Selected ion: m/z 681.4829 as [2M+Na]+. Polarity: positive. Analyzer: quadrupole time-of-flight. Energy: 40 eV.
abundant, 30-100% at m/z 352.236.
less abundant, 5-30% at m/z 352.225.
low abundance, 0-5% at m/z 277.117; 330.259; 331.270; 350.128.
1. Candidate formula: C20H31N3O
2. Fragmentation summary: 352.236 C20H31N3NaO+
